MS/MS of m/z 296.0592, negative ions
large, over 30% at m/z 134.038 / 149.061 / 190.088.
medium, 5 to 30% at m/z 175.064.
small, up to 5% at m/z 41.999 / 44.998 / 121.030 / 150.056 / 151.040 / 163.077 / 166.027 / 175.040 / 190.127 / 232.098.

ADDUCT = [M-H]-
CANDIDATE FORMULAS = C7H13F5N3O2P (-0.3 ppm), C13H15NO5S (-2.1 ppm), C8H14Cl2FN7 (-2.4 ppm), C9H9ClFN9 (+3.8 ppm); 19 CHNOPSFCl formulas within 5 ppm
FORMULA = C13H15NO5S
SMILES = COC(=O)c1ccc(S(=O)(=O)CC(=O)NC2CC2)cc1
INSTRUMENT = Orbitrap ID-X
COLLISION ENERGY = NCE 30
